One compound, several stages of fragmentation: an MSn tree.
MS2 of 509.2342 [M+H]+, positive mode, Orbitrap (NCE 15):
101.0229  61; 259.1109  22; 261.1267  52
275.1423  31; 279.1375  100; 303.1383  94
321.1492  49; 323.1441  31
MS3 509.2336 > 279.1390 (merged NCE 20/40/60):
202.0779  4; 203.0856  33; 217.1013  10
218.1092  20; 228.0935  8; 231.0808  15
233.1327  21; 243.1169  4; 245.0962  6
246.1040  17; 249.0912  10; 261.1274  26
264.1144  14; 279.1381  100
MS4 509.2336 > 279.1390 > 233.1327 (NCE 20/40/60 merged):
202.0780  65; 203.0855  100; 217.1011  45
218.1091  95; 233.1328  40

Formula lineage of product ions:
C27H35F2O7+ -(C11H15FO4)-> C16H20FO3+ -(CH2O2)-> C15H18FO+
Formula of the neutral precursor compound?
C27H34F2O7
Name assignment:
difluprednate
Putative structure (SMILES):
CCCC(=O)OC1(C(=O)COC(C)=O)CCC2C3CC(F)C4=CC(=O)C=CC4(C)C3(F)C(O)CC21C
